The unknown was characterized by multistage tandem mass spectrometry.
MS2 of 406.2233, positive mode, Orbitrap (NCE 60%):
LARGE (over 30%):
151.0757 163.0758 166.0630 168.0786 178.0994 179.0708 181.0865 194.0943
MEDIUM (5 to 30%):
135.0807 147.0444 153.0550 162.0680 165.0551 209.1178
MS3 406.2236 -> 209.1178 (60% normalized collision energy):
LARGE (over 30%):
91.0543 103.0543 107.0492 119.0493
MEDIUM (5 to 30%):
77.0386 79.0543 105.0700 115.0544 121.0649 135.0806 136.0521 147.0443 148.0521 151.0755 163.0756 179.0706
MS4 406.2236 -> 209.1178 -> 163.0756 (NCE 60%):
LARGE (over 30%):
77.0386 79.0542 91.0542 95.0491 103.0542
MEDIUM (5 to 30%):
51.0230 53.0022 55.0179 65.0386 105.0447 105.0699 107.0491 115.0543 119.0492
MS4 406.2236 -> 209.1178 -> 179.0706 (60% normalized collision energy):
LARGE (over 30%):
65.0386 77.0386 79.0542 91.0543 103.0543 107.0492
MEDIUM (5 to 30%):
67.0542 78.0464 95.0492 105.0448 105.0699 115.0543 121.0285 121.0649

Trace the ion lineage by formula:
C22H32NO6+ -(C10H15NO3)-> C12H17O3+ -(C2H6O)-> C10H11O2+
C22H32NO6+ -(C10H15NO3)-> C12H17O3+ -(C2H6)-> C10H11O3+
Q: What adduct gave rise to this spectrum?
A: [M+NH4]+
Q: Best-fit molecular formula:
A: C22H28O6
Q: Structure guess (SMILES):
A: COc1cc(C=CCO)ccc1OC(C)Cc1cc(OC)c(OC)c(OC)c1
